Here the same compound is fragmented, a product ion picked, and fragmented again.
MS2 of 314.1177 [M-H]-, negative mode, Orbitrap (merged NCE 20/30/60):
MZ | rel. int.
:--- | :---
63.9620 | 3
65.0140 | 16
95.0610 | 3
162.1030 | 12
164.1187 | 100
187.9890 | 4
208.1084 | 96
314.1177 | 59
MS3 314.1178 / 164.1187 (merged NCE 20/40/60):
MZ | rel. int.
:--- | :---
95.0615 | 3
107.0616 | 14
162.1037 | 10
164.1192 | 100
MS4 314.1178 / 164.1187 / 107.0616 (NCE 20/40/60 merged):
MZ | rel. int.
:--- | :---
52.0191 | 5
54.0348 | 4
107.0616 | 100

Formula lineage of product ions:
C13H20N3O4S-, minus C4H6O4S gives C9H14N3-, minus C3H7N gives C6H7N2-
Which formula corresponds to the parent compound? C13H21N3O4S. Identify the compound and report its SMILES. CCCS(=O)(=O)N1CCCC(c2nc(C(=O)O)c(C)[nH]2)C1.
